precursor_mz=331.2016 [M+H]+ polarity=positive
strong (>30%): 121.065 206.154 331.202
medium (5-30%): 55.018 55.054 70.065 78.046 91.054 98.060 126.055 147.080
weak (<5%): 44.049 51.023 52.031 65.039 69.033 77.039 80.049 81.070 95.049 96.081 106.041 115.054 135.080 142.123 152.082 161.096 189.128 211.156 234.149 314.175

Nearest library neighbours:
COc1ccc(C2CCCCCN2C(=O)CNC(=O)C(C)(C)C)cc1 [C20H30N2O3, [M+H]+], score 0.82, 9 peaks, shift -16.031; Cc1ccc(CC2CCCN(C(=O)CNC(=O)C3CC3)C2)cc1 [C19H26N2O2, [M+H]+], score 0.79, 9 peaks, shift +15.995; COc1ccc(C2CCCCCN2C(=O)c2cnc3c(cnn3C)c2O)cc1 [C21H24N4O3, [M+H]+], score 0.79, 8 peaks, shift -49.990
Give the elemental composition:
C19H26N2O3
What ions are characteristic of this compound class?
121.065 = methoxybenzyl, 91.054 = benzyl/tropylium
Report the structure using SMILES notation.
COc1ccc(CC2CCCN(C(=O)C3CCNC(=O)C3)C2)cc1
MS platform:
Orbitrap ID-X, MSn scans merged into one pseudo-MS2
Which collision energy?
merged NCE 20/30/40/60
